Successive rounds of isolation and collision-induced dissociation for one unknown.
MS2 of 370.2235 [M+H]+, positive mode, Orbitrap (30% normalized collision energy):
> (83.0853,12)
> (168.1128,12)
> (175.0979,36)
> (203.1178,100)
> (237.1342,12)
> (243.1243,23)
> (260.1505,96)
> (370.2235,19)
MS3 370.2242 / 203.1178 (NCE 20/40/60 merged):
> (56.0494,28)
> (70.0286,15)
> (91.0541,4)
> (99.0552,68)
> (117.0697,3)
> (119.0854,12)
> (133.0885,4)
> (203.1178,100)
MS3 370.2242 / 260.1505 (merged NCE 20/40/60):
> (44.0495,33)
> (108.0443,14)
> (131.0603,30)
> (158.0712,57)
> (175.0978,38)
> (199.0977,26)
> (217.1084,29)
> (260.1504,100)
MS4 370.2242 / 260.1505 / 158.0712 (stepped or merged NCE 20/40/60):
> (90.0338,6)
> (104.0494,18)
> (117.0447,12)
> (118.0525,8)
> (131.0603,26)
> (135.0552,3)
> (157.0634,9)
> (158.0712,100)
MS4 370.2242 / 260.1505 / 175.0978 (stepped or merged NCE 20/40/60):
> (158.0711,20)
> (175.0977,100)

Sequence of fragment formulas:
C20H28N5O2+, minus C7H10O gives C13H18N5O+, minus C4H10N2O gives C9H8N3+
C20H28N5O2+, minus C7H10O gives C13H18N5O+, minus C4H7NO gives C9H11N4+
- Which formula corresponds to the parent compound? C20H27N5O2
- Identify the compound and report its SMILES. CC(CC(=O)NCc1cccnc1-n1ccnc1)NC(=O)C1CCCCC1
